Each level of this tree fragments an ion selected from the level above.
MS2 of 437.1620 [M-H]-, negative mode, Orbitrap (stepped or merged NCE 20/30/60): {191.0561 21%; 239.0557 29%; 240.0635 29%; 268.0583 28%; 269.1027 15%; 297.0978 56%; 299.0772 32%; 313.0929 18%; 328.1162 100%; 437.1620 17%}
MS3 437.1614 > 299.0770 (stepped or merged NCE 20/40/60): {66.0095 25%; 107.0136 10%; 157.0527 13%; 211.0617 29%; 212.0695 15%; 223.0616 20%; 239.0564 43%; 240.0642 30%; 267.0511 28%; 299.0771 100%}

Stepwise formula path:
C23H22FN4O4- -(C9H11F)-> C14H11N4O4-
FORMULA: C23H23FN4O4
SMILES: CCOc1cc(C2C(C(=O)OC)=C(C)Nc3ncnn32)ccc1OCc1ccccc1F
